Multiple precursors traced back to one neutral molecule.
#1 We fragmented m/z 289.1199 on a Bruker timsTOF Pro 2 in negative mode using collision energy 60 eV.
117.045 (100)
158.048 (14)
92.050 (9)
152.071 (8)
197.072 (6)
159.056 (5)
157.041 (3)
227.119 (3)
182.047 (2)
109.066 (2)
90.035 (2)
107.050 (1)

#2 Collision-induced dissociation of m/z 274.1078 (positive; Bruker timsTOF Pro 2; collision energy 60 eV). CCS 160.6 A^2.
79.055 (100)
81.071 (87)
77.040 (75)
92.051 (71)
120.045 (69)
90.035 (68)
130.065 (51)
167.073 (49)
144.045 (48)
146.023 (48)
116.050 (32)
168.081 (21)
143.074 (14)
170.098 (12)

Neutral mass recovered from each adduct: 290.1272 from 289.1199 as [M-H]-; 290.1271 from 274.1078 as [M+H-NH3]+.
formula	C15H18N2O4
fragments	from the [M+H-NH3]+ precursor, 120.045 C7H6NO+; 92.051 C6H6N+; 81.071 C6H9+; 79.055 C6H7+; 77.040 C6H5+
smiles	NC(=O)c1ccccc1NC(=O)CC1(C(=O)O)CCCC1
